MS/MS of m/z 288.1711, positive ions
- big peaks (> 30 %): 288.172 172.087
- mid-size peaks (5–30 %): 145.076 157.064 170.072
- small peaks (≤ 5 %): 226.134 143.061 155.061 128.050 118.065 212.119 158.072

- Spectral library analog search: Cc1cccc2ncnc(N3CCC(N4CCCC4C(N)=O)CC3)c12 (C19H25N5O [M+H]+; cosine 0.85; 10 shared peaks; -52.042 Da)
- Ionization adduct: [M+H]+
- Monoisotopic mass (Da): 287.1634
- Which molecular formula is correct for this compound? C16H21N3O2
- Elucidated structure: C(CO)OC1CCN(c2ncnc3cccc(C)c23)CC1
- MS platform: Bruker timsTOF Pro 2
- CE: stepped 20/40/60 eV
- Collision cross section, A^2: 168.8
